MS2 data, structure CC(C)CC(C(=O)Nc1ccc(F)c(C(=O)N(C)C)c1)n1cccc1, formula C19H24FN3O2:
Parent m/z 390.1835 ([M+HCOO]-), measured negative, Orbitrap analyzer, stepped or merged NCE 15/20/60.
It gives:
```
66.035[36.1] (C4H4N-)
110.041[2.8] (C6H5FN-)
181.079[31.3] (C9H10FN2O-)
207.058[2.7] (C10H8FN2O2-)
277.136[6.4] (C15H18FN2O2-)
344.178[100.0] (C19H23FN3O2-)
```
